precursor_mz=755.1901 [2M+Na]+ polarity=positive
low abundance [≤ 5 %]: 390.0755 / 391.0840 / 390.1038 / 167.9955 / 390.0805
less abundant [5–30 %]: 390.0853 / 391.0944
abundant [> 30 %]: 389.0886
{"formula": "C15H18N4O5S", "instrument": "Bruker timsTOF Pro 2", "collision_energy": "20/40/60 eV combined", "ccs": "256.1"}
